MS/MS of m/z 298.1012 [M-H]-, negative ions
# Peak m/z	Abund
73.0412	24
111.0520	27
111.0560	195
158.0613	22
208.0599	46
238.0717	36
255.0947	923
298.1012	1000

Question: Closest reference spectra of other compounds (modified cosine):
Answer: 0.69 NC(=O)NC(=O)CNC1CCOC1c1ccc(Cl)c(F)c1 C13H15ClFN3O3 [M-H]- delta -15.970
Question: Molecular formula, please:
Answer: C13H15F2N3O3
Question: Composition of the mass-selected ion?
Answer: C13H14F2N3O3-
Question: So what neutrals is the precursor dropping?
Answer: CHNO (isocyanic acid) to 255.0947
Question: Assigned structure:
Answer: NC(=O)NC(=O)CNC1CCOC1c1ccc(F)c(F)c1
Question: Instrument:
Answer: Bruker timsTOF Pro 2
Question: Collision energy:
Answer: 20 eV
Question: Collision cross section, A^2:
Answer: 174.6
